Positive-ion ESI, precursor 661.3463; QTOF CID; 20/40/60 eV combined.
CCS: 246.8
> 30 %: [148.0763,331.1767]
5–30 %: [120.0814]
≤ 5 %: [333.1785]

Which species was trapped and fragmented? [2M+H]+
Empirical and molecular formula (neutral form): C17H22N4O3
Q: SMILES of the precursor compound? Cc1noc(C2(NC(=O)c3cccc(N(C)C)c3)CCOCC2)n1
